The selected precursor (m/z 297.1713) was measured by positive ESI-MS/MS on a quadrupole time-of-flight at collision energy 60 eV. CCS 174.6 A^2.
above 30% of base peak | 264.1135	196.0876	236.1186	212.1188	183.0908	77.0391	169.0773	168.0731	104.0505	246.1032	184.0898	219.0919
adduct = [M+H]+
formula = C17H20N4O
smiles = CCc1cc(N2CCC(C(N)=O)C2)nnc1-c1ccccc1
